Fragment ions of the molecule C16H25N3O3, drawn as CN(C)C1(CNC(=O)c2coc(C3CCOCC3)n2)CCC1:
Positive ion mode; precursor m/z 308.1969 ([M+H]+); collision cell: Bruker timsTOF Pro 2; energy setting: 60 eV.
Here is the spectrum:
180.067:46 = C9H10NO3+
152.071:52 = C8H10NO2+
150.056:80 = C8H8NO2+
134.061:39 = C8H8NO+
124.076:26 = C7H10NO+
122.061:86 = C7H8NO+
120.045:14 = C7H6NO+
106.066:58 = C7H8N+
104.050:18 = C7H6N+
96.081:26 = C6H10N+
94.066:100 = C6H8N+
93.058:28 = C6H7N+
84.081:28 = C5H10N+
80.051:32 = C5H6N+
79.055:27 = C6H7+
77.039:43 = C6H5+
